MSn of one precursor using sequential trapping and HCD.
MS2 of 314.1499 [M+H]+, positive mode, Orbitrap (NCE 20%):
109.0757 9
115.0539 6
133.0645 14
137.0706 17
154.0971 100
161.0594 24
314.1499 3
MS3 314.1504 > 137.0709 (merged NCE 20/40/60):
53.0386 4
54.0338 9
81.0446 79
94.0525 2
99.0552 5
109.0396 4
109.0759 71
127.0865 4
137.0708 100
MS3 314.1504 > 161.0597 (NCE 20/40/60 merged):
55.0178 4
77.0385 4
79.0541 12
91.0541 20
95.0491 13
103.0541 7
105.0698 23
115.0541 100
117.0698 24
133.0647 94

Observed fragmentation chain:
C17H20N3O3+ -(C10H11NO2)-> C7H9N2O+
C17H20N3O3+ -(C7H11N3O)-> C10H9O2+
Q: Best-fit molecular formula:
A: C17H19N3O3
Q: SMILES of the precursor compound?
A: C1(NC(=O)Cc2ccn(CC)n2)CC(C(=O)O)c2ccccc21
